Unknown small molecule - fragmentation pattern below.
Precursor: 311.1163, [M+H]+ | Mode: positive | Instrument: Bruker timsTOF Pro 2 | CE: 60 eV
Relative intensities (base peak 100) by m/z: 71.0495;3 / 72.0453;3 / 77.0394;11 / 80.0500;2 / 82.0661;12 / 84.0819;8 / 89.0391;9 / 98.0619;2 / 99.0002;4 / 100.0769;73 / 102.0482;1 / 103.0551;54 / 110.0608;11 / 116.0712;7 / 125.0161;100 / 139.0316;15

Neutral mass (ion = [M+H]+): 311.1163 - 1.0073 = 310.1090 Da.
Mass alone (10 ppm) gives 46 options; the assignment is C15H19ClN2O3, error +1.9 ppm, RDBE 7.
Fragments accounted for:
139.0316 C8H8Cl+, loss of C7H12N2O3
125.0161 C7H6Cl+, loss of C8H14N2O3; chlorobenzyl
110.0608 C6H8NO+, loss of C9H12ClNO2
103.0551 C8H7+, loss of C7H13ClN2O3
100.0769 C5H10NO+, loss of C10H10ClNO2
89.0391 C7H5+, loss of C8H15ClN2O3
84.0819 C5H10N+, loss of C10H10ClNO3; tetrahydropyridinium (piperidine type)
82.0661 C5H8N+, loss of C10H12ClNO3
77.0394 C6H5+, loss of C9H15ClN2O3; phenyl
Portions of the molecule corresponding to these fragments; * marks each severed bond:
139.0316 *CCc1ccc(Cl)cc1
125.0161 *Cc1ccc(Cl)cc1
103.0551 *CCc1ccc(*)cc1
100.0769 *N1CCCC(*)(O)C1
What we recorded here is 1-[3-(4-chlorophenyl)propanoyl]-3-hydroxypiperidine-3-carboxamide, with formula C15H19ClN2O3 and SMILES NC(=O)C1(O)CCCN(C(=O)CCc2ccc(Cl)cc2)C1.
